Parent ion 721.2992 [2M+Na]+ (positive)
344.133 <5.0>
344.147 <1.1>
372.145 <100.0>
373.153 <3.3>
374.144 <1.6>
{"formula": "C19H19N5O2", "instrument": "Bruker timsTOF Pro 2", "collision_energy": "20 eV", "ccs": "252.2"}
